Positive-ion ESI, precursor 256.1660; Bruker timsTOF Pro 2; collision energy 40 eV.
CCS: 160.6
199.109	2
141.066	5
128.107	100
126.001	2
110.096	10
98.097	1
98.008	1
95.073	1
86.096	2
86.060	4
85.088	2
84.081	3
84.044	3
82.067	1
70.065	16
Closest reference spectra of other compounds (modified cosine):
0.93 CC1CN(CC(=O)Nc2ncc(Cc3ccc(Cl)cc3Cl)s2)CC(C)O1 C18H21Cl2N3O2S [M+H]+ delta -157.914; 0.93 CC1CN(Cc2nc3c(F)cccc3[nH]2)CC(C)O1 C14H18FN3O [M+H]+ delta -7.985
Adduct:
[M+H]+
Formulas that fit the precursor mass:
C12H21N3O3 (+1.7 ppm), C10H18FN7 (-8.0 ppm), C12H24ClF2N (+8.6 ppm); 7 CHNOPSFCl formulas within 10 ppm
What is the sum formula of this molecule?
C12H21N3O3
Predicted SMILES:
C1(C)CN(CC(=O)NC(=O)NC2CC2)CC(C)O1
